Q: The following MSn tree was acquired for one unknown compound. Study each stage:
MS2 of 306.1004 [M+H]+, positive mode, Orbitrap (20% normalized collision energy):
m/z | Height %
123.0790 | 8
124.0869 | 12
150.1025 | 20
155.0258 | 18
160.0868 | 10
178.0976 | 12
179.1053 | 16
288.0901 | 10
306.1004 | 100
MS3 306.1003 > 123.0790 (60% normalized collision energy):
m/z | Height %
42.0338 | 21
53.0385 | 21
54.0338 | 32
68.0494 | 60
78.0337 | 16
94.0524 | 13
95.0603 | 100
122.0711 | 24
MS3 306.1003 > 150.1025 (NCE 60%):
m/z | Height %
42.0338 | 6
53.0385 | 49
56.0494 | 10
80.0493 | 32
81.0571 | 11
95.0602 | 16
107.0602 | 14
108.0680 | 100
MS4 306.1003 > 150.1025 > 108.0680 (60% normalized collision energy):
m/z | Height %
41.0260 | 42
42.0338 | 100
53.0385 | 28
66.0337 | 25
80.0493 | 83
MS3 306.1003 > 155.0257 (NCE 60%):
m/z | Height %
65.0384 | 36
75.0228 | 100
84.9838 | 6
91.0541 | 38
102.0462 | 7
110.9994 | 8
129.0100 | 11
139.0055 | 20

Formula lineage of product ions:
C15H17ClN3O2+ -(C9H8ClO2)-> C6H9N3+
C15H17ClN3O2+ -(C7H5ClO2)-> C8H12N3+ -(C2H4N)-> C6H8N2+
C15H17ClN3O2+ -(C7H9N3O)-> C8H8ClO+
1. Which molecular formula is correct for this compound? C15H16ClN3O2
2. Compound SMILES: Cc1cc(CNC(=O)C(C)Oc2cccc(Cl)c2)ncn1
